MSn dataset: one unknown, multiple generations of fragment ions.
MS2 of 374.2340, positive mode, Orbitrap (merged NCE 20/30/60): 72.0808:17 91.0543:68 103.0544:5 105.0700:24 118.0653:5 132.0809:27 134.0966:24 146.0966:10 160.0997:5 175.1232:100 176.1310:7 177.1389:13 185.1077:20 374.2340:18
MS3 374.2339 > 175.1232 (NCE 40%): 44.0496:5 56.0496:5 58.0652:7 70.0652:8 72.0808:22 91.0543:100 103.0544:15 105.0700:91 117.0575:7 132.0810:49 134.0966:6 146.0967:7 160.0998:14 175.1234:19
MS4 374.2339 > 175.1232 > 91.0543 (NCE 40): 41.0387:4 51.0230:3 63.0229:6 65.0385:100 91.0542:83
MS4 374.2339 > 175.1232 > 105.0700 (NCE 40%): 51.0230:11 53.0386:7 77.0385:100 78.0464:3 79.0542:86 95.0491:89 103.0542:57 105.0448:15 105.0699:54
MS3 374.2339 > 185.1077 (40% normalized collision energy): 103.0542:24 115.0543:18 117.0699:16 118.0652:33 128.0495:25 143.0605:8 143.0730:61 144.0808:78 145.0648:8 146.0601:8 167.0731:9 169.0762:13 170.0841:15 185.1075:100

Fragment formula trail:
C23H28N5+ -(C12H13N3)-> C11H15N2+ -(C4H8N2)-> C7H7+
C23H28N5+ -(C12H13N3)-> C11H15N2+ -(C3H6N2)-> C8H9+
C23H28N5+ -(C11H15N3)-> C12H13N2+
Adduct: [M+H]+
Formula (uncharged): C23H27N5
Structure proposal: Cc1nn(-c2ccccc2)c(C)c1C=NN1CCN(Cc2ccccc2)CC1
Compound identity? SANT-1
